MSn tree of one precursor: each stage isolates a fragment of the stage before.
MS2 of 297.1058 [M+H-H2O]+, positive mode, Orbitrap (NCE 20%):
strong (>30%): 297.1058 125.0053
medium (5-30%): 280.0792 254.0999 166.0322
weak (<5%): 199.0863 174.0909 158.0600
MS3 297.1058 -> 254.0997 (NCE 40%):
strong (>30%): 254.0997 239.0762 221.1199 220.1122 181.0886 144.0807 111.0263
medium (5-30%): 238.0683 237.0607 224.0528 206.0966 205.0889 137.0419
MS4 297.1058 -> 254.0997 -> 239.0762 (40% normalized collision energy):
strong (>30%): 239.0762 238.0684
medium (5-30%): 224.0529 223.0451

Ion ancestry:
C17H17N2OS+ -(CHNO)-> C16H16NS+ -(CH3)-> C15H13NS+
{"formula": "C17H18N2O2S", "smiles": "Cc1csc(C(=O)NCC(O)c2cn(C)c3ccccc23)c1"}
